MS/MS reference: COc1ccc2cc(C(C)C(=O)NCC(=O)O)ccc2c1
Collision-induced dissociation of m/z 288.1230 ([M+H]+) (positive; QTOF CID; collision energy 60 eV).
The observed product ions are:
115.055 : 0.22,
127.055 : 0.12,
128.062 : 0.15,
129.070 : 0.09,
141.070 : 1.00,
142.042 : 0.03,
142.078 : 0.47,
143.050 : 0.02,
144.057 : 0.03,
151.055 : 0.11,
152.063 : 0.61,
153.070 : 0.71,
155.050 : 0.08,
155.085 : 0.10,
158.073 : 0.05,
169.065 : 0.48,
170.073 : 0.51,
184.089 : 0.03,
185.097 : 0.04
